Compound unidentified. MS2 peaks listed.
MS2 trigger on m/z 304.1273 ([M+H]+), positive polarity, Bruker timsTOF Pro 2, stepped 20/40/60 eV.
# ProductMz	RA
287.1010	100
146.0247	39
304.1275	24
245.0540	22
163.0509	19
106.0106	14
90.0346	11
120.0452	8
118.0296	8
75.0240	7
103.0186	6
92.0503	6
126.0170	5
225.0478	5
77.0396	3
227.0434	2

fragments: 287.1010 C13H14F3N2O2+; 245.0540 C10H8F3N2O2+; 146.0247 C8H4NO2+
formula: C13H16F3N3O2
rdbe: 6
smiles: CCCN(CC(F)(F)F)C(=O)c1cccc(NC(N)=O)c1
